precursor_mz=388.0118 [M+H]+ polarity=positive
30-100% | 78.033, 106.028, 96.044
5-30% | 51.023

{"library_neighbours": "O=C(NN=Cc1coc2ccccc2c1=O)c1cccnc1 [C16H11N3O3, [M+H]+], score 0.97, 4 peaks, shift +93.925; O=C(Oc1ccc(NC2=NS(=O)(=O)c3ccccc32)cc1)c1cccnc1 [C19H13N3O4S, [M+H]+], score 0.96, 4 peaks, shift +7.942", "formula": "C17H14BrN3OS", "rdbe": "12", "smiles": "c1cc(Br)ccc1Sc1c(C)nn(C(=O)c2cccnc2)c1C", "instrument": "Orbitrap ID-X", "collision_energy": "NCE 60"}
